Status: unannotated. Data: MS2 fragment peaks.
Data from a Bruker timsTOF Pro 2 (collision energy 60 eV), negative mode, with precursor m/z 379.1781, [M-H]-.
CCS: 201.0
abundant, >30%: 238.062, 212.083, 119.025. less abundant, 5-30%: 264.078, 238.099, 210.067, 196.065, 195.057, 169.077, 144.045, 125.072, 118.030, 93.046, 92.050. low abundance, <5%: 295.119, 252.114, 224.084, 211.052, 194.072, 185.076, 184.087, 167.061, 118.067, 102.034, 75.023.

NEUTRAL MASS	380.1848
PRECURSOR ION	C21H23N4O3-
FRAGMENTS	238.099 C14H12N3O-; 238.062 C13H8N3O2-; 212.083 C12H10N3O-; 210.067 C12H8N3O-; 195.057 C12H7N2O-; 169.077 C11H9N2-; 119.025 C6H3N2O-; 118.030 C7H4NO-
FORMULA	C21H24N4O3
RDBE	12
GROUPS	amide, tertiary amine, benzene ring, pyridine, morpholine
SMILES	O=C(Nc1ccccn1)c1cccc(NC(=O)C2(N3CCOCC3)CCC2)c1
